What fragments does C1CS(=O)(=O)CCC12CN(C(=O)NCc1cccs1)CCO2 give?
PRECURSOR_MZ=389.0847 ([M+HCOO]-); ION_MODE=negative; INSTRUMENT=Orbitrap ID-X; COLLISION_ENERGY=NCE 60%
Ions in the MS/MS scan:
# DOMINANT (> 30 %)
44.9980 63.9623 [O2S-]
# INTERMEDIATE (5–30 %)
64.9702 [HO2S-] 83.0503 [C5H7O-] 147.0125 [C5H7O3S-]
# MINOR (≤ 5 %)
78.9859 [CH3O2S-] 82.9961 [C4H3S-] 108.0821 [C7H10N-] 120.0822 [C8H10N-]
